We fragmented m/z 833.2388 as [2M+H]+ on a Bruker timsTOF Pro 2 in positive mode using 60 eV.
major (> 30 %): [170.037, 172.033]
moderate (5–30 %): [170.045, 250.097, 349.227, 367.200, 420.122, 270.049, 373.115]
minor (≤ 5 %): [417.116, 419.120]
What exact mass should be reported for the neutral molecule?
416.1139
Formula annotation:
C21H21ClN2O5
Precursor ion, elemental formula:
C42H43Cl2N4O10+
For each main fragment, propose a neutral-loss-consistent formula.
170.045 C7H8NO4+; 170.037 C8H9ClNO+
Identify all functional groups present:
carboxylic acid; amide; lactam; methoxy; benzene ring; aryl chloride
Translate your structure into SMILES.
COc1ccc(Cl)cc1N1CC(C(=O)NC(Cc2ccccc2)C(=O)O)CC1=O
